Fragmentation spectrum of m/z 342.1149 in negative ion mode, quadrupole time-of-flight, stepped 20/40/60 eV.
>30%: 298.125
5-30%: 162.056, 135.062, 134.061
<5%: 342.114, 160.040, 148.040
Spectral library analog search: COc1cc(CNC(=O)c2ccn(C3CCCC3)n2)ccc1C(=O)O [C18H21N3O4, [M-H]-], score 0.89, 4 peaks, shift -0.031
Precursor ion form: [M-H]-
Formula: C19H18FNO4
Groups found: carboxylic acid; amide; methoxy; benzene ring; aryl fluoride
Output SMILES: COc1cc(CNC(=O)C2(c3ccc(F)cc3)CC2)ccc1C(=O)O
